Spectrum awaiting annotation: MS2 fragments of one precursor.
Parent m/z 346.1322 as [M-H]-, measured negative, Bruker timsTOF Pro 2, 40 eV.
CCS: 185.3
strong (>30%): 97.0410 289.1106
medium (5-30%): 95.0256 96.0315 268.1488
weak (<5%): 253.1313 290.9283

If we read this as [M-H]-, the neutral should be 346.1322 + 1.0073 = 347.1395 Da.
63 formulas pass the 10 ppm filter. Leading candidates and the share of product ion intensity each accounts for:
C14H20F3N5S +0.9 ppm, 99%
C18H22ClN3O2 -1.7 ppm, 98%
C13H19F2N5O4 -3.0 ppm, 99%
C11H21N7O4S +5.5 ppm, 99%
Tie-break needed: C18H22ClN3O2 = C14H20F3N5S on fragment coverage. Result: C18H22ClN3O2 (-1.7 ppm, RDBE 9).
Key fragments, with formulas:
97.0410 C4H5N2O-, loss of C14H16ClNO
95.0256 C4H3N2O-, loss of C14H18ClNO
Q: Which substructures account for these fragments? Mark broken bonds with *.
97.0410 *Cc1nnc(C)o1
95.0256 *Cc1nnc(C)o1
We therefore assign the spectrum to Cc1nnc(CC(=O)NCC2(c3ccccc3Cl)CCCCC2)o1, a compound of formula C18H22ClN3O2.
